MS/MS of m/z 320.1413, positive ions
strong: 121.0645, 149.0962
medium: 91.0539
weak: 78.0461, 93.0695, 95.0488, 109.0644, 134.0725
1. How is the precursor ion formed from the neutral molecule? [M+H]+
2. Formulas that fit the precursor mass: C18H22ClNO2 (+0.4 ppm), C9H18FN9OS (+0.4 ppm), C8H20ClF2N7O2 (+1.6 ppm), C15H23ClFNO3 (-3.2 ppm); 21 CHNOPSFCl formulas within 5 ppm
3. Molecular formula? C18H22ClNO2
4. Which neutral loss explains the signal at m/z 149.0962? C8H10ClNO
5. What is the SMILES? CCC(NCC(O)c1ccc(Cl)cc1)c1ccc(OC)cc1
6. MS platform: Orbitrap ID-X
7. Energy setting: NCE 15/20/60 merged
